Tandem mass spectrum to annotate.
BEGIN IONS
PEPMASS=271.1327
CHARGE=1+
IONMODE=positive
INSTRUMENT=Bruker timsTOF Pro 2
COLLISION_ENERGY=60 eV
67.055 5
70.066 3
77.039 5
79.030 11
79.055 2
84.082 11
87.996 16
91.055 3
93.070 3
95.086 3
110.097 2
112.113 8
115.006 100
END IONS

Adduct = [M+H]+
Neutral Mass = 270.1247
Precursor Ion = C12H20ClN4O+
Fragments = 115.006 C4H4ClN2+; 84.082 C5H10N+; 79.030 C4H3N2+
Diagnostic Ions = 84.082 = tetrahydropyridinium (piperidine type)
Formula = C12H19ClN4O
Rdbe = 5
Groups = amide; primary amine; piperidine; pyrazole; aryl chloride
Smiles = NCCC1CCCCN1C(=O)Cn1cc(Cl)cn1
Name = 1-[2-(2-aminoethyl)piperidin-1-yl]-2-(4-chloro-1H-pyrazol-1-yl)ethan-1-one
